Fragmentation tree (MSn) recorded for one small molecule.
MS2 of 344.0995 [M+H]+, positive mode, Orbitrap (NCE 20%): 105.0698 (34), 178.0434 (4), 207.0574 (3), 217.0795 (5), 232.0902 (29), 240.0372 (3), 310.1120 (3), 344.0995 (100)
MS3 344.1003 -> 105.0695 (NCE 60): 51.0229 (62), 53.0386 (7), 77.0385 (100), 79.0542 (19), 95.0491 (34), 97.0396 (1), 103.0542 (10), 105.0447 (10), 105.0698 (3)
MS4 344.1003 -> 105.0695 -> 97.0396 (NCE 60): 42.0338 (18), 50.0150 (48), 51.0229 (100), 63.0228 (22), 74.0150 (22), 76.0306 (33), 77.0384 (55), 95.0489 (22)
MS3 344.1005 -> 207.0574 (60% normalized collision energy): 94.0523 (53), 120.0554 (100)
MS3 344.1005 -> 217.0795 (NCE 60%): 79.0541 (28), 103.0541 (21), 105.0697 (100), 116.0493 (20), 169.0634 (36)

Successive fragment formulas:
C16H18N5S2+ -(C8H9N5S2)-> C8H9+
C16H18N5S2+ -(C8H9S)-> C8H9N5S+
C16H18N5S2+ -(C4H5N3S)-> C12H13N2S+
FORMULA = C16H17N5S2
SMILES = CSc1nnc(CSc2ncccn2)n1CCc1ccccc1
